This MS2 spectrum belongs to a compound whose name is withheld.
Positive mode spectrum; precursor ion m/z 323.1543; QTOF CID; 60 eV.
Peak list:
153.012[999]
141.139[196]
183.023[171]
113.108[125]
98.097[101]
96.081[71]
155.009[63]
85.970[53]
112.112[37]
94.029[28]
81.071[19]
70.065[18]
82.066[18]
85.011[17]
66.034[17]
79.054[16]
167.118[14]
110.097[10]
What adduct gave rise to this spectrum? [M+H]+. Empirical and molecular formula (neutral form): C15H22N4O2S. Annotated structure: CN1C2CCC1CN(C(=O)Nc1nc3c(s1)COCC3)CC2.
